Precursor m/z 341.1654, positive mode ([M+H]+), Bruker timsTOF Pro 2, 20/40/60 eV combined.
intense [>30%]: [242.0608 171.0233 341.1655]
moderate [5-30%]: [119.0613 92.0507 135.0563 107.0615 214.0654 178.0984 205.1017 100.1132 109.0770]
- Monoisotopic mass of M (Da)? 340.1569
- Deduce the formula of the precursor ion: C15H25N4O3S+
- Calculated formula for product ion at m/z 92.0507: C6H6N+
- Deduce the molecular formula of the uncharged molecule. C15H24N4O3S
- DBE: 6
- Resolved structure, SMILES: Cc1ccc(NC(=O)CN(C)S(=O)(=O)N2CCCC(C)C2)nc1
